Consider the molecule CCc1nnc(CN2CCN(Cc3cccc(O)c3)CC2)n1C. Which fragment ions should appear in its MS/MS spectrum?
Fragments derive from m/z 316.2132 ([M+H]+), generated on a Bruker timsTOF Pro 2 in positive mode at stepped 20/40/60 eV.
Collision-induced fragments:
m/z        INTENSITY  annotation
316.214    34         C17H26N5O+
205.134    100        C12H17N2O+
162.092    6          C10H12NO+
107.050    35         C7H7O+
98.085     8          C5H10N2+
77.040     4          C6H5+
